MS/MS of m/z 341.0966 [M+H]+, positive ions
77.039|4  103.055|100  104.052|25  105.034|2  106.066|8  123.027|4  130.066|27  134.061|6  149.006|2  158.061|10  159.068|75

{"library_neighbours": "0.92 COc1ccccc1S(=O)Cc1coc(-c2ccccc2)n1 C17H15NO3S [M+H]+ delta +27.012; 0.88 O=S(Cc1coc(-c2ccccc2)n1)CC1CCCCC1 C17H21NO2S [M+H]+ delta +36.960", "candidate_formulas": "C17H21ClO3S (-2.0 ppm), C18H16N2O3S (+3.4 ppm), C14H16N2O8 (-3.9 ppm), C18H19ClF2S (+8.6 ppm), C10H15ClF2N6O3 (+9.1 ppm); 97 CHNOPSFCl formulas within 10 ppm", "formula": "C18H16N2O3S", "smiles": "NC(=O)c1ccc(CS(=O)Cc2coc(-c3ccccc3)n2)cc1", "name": "4-{[(2-phenyl-1,3-oxazol-4-yl)methanesulfinyl]methyl}benzamide", "instrument": "Bruker timsTOF Pro 2", "collision_energy": "40 eV"}
